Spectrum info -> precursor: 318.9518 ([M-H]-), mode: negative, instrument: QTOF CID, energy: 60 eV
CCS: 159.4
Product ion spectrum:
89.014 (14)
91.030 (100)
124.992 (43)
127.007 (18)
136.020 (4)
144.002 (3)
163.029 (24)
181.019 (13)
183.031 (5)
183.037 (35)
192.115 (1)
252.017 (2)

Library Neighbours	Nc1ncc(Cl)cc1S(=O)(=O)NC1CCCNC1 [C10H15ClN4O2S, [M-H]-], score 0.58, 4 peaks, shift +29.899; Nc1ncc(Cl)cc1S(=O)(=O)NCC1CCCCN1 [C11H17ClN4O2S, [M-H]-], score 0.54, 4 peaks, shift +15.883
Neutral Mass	319.9589
Formula	C11H7Cl2FN2O2S
Smiles	c1ccc(Cl)c(NS(=O)(=O)c2ccc(F)cc2Cl)n1
